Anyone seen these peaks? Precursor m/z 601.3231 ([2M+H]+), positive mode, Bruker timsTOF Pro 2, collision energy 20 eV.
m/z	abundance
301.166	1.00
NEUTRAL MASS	300.1586
FORMULA	C16H20N4O2
